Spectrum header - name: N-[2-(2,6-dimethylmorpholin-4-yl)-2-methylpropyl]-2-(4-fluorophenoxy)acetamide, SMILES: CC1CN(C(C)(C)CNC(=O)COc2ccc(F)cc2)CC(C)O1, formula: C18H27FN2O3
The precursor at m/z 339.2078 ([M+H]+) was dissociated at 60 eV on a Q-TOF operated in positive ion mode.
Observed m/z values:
70.065: 32 C4H8N+
71.073: 30 C4H9N+
72.081: 21 C4H10N+
74.015: 42 C6H2+
75.023: 103 C6H3+
77.038: 130 C6H5+
84.081: 41 C5H10N+
95.029: 1000 C6H4F+
97.045: 427 C6H6F+
98.060: 43 C5H8NO+
98.096: 164 C6H12N+
116.107: 42 C6H14NO+
123.036: 51
125.040: 295 C7H6FO+
Ion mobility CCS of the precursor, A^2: 186.3
